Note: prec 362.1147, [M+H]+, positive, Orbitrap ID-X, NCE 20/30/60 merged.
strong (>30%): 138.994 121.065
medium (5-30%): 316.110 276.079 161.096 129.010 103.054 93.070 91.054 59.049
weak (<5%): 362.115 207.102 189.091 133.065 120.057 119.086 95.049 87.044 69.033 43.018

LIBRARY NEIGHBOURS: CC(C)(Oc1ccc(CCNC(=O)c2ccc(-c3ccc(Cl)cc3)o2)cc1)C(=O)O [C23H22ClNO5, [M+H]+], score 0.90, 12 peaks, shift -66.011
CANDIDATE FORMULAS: C19H20ClNO4 (-1.8 ppm), C10H13F2N9O4 (+4.3 ppm), C12H25ClNO7P (+4.7 ppm); 51 CHNOPSFCl formulas within 5 ppm
FORMULA: C19H20ClNO4
CLASS: Benzenoids > Benzene and substituted derivatives > Phenoxyacetic acid derivatives
SMILES: CC(C)(Oc1ccc(CCNC(=O)c2ccc(Cl)cc2)cc1)C(=O)O
NAME: bezafibrate
